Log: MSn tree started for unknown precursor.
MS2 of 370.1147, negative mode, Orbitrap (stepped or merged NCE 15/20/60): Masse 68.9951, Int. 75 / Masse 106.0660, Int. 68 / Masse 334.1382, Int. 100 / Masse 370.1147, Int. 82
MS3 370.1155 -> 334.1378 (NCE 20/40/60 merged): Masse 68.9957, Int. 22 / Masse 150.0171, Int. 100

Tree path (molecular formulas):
C14H20ClF3N3O3- -(ClH)-> C14H19F3N3O3-
Fragmented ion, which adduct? [M+Cl]-. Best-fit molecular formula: C14H20F3N3O3. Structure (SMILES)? Cc1noc(C(F)(F)F)c1C(=O)NCC(C)(C)N1CCOCC1.
